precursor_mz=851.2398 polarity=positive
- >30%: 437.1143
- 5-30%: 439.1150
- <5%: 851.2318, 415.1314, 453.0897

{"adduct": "[2M+Na]+", "neutral_mass": "414.1249", "formula": "C21H22N2O5S", "fragments": "437.1143 C21H22N2NaO5S+", "instrument": "Bruker timsTOF Pro 2", "collision_energy": "20 eV", "ccs": "281.6"}
